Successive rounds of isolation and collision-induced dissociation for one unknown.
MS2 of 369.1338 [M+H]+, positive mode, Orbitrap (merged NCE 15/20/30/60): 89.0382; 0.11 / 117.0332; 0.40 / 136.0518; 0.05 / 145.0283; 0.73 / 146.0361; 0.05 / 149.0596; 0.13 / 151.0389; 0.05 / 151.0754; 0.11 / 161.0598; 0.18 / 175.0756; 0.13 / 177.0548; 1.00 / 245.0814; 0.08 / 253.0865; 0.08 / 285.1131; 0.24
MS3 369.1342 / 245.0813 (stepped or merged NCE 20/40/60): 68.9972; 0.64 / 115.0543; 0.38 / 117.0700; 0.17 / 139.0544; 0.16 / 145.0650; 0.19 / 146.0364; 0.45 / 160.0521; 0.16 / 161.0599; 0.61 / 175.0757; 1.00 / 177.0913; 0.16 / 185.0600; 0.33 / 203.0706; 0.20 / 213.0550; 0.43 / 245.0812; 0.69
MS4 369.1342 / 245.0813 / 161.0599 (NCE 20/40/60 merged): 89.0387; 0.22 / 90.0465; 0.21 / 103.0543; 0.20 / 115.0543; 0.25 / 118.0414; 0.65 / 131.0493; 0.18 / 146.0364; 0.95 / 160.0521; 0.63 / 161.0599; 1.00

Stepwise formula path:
C21H21O6+, minus C7H8O2 gives C14H13O4+, minus C4H4O2 gives C10H9O2+
1. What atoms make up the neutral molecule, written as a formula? C21H20O6
2. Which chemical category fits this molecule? Diarylheptanoids / Linear diarylheptanoids
3. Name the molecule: curcumin
4. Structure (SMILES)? COc1cc(C=CC(=O)CC(=O)C=Cc2ccc(O)c(OC)c2)ccc1O
